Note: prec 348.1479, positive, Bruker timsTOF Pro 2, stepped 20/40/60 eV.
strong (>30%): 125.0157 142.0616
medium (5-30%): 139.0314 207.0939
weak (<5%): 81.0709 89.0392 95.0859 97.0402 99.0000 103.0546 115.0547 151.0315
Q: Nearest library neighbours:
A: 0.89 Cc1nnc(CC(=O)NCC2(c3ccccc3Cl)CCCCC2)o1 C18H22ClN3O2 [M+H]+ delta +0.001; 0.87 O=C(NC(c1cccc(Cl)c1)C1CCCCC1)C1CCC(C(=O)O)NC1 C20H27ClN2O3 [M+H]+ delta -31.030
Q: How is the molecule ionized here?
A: [M+H]+
Q: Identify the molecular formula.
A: C18H22ClN3O2
Q: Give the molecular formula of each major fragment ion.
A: 142.0616 C5H8N3O2+; 139.0314 C8H8Cl+; 125.0157 C7H6Cl+
Q: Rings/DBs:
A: 9
Q: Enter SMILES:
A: Cc1nnc(CC(=O)NC(c2cccc(Cl)c2)C2CCCCC2)o1
